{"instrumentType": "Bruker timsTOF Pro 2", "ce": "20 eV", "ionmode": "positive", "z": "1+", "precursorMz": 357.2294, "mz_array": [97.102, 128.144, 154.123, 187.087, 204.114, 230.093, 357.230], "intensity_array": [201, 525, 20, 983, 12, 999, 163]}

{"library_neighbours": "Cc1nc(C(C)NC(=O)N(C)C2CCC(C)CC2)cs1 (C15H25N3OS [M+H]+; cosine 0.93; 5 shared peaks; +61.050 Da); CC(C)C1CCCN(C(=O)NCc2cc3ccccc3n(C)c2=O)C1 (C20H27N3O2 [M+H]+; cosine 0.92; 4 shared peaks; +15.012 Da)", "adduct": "[M+H]+", "neutral_mass": "356.2212", "formula": "C20H28N4O2", "fragments": "230.093 C12H12N3O2+, 187.087 C11H11N2O+, 128.144 C8H18N+, 97.102 C7H13+", "smiles": "COc1ccc(-n2ccc(CNC(=O)N(C)C3CCC(C)CC3)n2)cc1"}
